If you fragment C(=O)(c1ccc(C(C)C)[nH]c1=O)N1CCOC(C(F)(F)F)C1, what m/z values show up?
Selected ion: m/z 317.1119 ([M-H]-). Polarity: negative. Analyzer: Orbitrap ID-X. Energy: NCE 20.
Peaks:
mass/charge,RelativeIntensity
317.1112,100
180.0659,27
247.1082,8
219.1132,4
68.9952,3
